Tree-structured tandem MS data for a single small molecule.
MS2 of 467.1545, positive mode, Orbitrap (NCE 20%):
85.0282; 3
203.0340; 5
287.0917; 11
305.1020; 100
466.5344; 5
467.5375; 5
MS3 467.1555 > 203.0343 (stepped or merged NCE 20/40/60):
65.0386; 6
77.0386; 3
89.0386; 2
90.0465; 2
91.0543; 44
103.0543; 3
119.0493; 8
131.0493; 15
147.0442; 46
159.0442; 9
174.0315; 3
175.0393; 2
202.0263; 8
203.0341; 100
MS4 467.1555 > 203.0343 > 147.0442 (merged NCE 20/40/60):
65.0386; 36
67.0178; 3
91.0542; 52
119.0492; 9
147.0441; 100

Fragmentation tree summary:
C22H27O11+ -(C11H20O7)-> C11H7O4+ -(C2O2)-> C9H7O2+
1. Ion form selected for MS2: [M+H]+
2. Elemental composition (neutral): C22H26O11
3. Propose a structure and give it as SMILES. CC(C)(OC1OC(CO)C(O)C(O)C1O)C(O)COc1c2ccoc2cc2oc(=O)ccc12
